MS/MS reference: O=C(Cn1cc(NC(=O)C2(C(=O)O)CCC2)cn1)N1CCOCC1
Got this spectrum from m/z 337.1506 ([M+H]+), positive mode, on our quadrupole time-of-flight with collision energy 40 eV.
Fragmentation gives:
96.056: 285 C4H6N3+
100.077: 229 C5H10NO+
122.036: 234 C5H4N3O+
160.088: 218 C9H10N3+
176.046: 1000 C8H6N3O2+
204.078: 320 C10H10N3O2+
211.120: 309 C9H15N4O2+
237.099: 168 C10H13N4O3+
